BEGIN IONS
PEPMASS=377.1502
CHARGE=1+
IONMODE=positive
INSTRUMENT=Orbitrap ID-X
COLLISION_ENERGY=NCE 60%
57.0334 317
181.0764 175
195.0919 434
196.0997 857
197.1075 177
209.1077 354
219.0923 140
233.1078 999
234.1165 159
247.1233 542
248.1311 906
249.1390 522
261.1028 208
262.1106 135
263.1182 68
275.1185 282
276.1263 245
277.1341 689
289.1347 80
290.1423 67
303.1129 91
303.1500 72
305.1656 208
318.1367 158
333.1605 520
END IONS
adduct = [M+H]+
neutral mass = 376.1423
precursor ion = C22H21N2O4+
fragments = 333.1605 C21H21N2O2+, 277.1341 C18H17N2O+, 275.1185 C18H15N2O+, 249.1390 C17H17N2+, 248.1311 C17H16N2+, 247.1233 C17H15N2+, 233.1078 C16H13N2+, 57.0334 C3H5O+
neutral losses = CO2 (carbon dioxide) to 333.1605
formula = C22H20N2O4
rdbe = 14
class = Alkaloids and derivatives / Camptothecins
groups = lactone; alcohol; benzene ring; pyridine
smiles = CCc1c2c(nc3ccccc13)-c1cc3c(c(=O)n1C2)COC(=O)C3(O)CC
name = 7-Ethylcamptothecin
